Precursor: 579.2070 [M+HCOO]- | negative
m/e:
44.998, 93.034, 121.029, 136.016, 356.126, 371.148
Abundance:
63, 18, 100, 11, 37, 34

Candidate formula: C27H34O11. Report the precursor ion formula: C28H35O13-. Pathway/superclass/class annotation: Shikimates and Phenylpropanoids; Lignans. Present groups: alcohol, methoxy, glycoside, benzene ring. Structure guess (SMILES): C(O)C1OC(Oc2ccc(C3OCC4C(c5ccc(OC)c(OC)c5)OCC34)cc2OC)C(O)C(O)C1O. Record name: Phillyrin. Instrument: Orbitrap ID-X, MSn scans merged into one pseudo-MS2. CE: merged NCE 15/20/40/60.
